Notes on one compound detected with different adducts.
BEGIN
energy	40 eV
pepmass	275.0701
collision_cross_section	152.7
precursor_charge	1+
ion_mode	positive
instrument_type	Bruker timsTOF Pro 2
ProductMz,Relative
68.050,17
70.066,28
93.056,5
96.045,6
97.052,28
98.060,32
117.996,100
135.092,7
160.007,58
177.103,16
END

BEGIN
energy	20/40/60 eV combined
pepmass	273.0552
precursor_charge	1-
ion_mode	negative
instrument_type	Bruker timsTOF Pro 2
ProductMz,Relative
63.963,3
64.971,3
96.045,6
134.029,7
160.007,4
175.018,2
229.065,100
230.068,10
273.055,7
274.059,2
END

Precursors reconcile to 274.0628 from 275.0701 as [M+H]+; 274.0625 from 273.0552 as [M-H]-.
Formula: C10H14N2O5S
Fragments: from the [M+H]+ precursor, 160.007 C5H6NO3S+, 117.996 C3H4NO2S+, 98.060 C5H8NO+, 97.052 C5H7NO+, 70.066 C4H8N+
Name: 1-[(3,5-dimethyl-1,2-oxazol-4-yl)sulfonyl]pyrrolidine-3-carboxylic acid
Smiles: Cc1noc(C)c1S(=O)(=O)N1CCC(C(=O)O)C1
